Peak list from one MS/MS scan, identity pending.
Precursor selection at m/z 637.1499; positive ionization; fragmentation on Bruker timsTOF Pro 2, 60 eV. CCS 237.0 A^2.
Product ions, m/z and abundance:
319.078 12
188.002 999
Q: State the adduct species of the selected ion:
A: [2M+H]+
Q: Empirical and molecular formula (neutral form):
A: C12H18N2O4S2
Q: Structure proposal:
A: O=S(N)(=O)c1cc(C(=O)N2CCSC(CC)C2)c(C)o1
